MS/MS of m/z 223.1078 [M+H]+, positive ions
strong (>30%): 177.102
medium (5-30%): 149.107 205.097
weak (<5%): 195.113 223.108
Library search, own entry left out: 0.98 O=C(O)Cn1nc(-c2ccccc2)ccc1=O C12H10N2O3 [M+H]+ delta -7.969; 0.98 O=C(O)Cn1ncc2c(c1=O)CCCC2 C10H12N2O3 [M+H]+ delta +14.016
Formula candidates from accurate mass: C11H14N2O3 (+0.4 ppm), C9H16F2N2S (+1.3 ppm), C6H15ClN6O (+4.2 ppm); 4 CHNOPSFCl formulas within 5 ppm
What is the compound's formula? C11H14N2O3
What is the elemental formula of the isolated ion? C11H15N2O3+
For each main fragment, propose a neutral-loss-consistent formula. 205.097 C11H13N2O2+; 177.102 C10H13N2O+; 149.107 C9H13N2+
Propose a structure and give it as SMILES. O=C(O)Cn1nc2c(cc1=O)CCCCC2
MS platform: Orbitrap ID-X
CE: 30% (normalized)
